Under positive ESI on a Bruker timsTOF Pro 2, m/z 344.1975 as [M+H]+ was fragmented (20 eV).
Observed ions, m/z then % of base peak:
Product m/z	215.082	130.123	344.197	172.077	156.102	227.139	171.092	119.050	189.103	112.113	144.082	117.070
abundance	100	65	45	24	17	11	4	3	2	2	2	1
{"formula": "C19H25N3O3", "groups": "alcohol, urea, benzene ring, piperidine", "smiles": "Cc1ccc(-c2nc(CNC(=O)N3CCC(C)(CO)CC3)co2)cc1", "name": "4-(hydroxymethyl)-4-methyl-N-{[2-(4-methylphenyl)-1,3-oxazol-4-yl]methyl}piperidine-1-carboxamide"}
